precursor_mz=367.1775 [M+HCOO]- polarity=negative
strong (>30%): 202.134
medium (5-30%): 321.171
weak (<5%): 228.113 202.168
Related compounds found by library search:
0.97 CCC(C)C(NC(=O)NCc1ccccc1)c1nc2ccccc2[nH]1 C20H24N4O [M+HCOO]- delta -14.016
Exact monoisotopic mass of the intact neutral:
322.1794
Composition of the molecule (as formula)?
C19H22N4O
Unsaturation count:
11
Assigned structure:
CCC(C)C(NC(=O)Nc1ccccc1)c1nc2ccccc2[nH]1
Which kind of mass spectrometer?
Orbitrap ID-X
Which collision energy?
NCE 20%
